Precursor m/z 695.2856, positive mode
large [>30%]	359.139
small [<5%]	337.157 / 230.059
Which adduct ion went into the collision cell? [2M+Na]+. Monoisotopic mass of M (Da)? 336.1485. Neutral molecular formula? C17H21FN2O4. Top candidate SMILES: CN(CC(=O)N1CCCC(C(=O)O)C1)C(=O)Cc1cccc(F)c1. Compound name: 1-{2-[2-(3-fluorophenyl)-N-methylacetamido]acetyl}piperidine-3-carboxylic acid. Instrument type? Bruker timsTOF Pro 2. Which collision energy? 20/40/60 eV combined. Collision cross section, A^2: 235.4.
